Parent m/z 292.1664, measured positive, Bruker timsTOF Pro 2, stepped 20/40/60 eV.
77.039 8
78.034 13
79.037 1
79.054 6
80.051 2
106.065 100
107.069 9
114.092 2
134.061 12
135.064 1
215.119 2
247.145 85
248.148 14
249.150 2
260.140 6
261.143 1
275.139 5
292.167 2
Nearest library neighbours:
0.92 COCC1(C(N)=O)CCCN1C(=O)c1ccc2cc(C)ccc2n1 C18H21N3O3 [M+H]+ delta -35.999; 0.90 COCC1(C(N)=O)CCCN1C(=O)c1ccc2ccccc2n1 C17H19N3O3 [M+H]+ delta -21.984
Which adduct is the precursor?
[M+H]+
Based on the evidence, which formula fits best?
C15H21N3O3
Precursor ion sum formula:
C15H22N3O3+
Suggested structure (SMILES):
CCc1cccnc1C(=O)N1CCCC1(COC)C(N)=O
